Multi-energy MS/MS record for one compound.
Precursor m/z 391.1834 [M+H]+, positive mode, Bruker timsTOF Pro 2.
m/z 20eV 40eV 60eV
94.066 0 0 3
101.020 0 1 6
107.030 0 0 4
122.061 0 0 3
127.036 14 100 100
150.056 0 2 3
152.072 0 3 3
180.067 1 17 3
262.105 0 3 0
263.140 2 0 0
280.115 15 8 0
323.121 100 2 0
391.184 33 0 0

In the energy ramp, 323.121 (C16H17F2N2O3+) starts as the base peak and 127.036 (C7H5F2+) ends as it.
fragments: 323.121 C16H17F2N2O3+, 180.067 C9H10NO3+, 127.036 C7H5F2+
formula: C21H24F2N2O3
smiles: N(Cc1cc(F)ccc1F)(C(=O)c1coc(C2CCOCC2)n1)C1CCCC1
